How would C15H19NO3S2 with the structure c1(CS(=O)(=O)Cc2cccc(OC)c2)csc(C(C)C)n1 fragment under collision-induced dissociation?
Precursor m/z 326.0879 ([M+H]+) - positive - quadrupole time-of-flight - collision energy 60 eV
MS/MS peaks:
{70.996 : 137, 77.039 : 227, 78.047 : 256, 91.055 : 999, 106.042 : 132, 121.065 : 859, 126.038 : 341, 141.061 : 274}
Ion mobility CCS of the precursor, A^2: 167.5
